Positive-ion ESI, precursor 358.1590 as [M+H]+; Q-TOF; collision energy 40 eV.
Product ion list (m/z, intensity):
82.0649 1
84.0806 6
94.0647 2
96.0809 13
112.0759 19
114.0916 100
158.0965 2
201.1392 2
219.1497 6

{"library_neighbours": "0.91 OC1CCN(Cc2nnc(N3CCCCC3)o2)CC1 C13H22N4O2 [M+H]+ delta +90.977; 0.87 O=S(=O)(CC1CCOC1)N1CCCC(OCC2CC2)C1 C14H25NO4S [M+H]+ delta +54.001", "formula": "C19H23N3O2S", "precursor_ion": "C19H24N3O2S+", "fragments": "219.1497 C13H19N2O+, 114.0916 C6H12NO+, 112.0759 C6H10NO+, 96.0809 C6H10N+, 84.0806 C5H10N+", "diagnostic_ions": "84.0806 = tetrahydropyridinium (piperidine type)", "smiles": "c1cc(CSc2ccccn2)cc(NC(=O)CN2CCCC(O)C2)c1"}
